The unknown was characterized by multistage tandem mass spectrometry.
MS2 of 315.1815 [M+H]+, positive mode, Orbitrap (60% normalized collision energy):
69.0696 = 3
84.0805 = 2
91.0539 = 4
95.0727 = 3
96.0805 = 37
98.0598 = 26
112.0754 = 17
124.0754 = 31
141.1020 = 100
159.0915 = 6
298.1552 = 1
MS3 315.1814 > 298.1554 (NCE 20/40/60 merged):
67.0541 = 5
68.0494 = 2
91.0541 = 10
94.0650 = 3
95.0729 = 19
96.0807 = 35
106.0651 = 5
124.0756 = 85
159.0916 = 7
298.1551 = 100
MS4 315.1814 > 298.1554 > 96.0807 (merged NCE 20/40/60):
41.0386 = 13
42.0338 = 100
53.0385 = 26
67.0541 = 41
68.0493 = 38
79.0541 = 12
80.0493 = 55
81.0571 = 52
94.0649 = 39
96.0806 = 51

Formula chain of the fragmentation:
C17H23N4O2+ -(H3N)-> C17H20N3O2+ -(C11H10N2O2)-> C6H10N+
formula: C17H22N4O2
smiles: NC(=O)C1CCN(CC(=O)N2N=CCC2c2ccccc2)CC1
